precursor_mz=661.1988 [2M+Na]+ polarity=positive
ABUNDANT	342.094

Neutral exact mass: 319.1042
Predicted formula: C17H18FNO2S
Which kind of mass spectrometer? Bruker timsTOF Pro 2
Which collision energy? 20/40/60 eV combined
Collision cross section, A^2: 236.2
